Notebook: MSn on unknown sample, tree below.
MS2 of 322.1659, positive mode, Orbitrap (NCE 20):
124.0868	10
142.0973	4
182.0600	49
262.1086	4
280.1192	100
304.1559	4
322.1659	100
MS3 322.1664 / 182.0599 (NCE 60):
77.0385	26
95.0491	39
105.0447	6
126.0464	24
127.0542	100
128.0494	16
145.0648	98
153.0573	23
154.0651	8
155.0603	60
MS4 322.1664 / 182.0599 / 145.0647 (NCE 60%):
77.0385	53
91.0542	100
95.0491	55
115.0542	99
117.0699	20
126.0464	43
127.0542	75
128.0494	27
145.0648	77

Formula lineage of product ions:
C18H20N5O+, minus C6H12N4 gives C12H8NO+
adduct	[M+H]+
formula	C18H19N5O
smiles	CC(C)n1ncnc1CNC(=O)c1cncc(-c2ccccc2)c1
